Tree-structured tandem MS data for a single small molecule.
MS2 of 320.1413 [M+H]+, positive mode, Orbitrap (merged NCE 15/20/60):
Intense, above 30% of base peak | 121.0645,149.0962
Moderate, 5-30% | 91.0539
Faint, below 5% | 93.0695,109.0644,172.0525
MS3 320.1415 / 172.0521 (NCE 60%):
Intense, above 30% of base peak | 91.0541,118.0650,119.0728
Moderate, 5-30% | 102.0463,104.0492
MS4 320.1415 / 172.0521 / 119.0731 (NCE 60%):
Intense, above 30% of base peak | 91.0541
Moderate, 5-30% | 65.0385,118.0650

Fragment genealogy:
C18H23ClNO2+, minus C10H12O gives C8H11ClNO+, minus ClH2O gives C8H9N+
Suggest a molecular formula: C18H22ClNO2. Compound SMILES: CCC(NCC(O)c1ccc(Cl)cc1)c1ccc(OC)cc1.
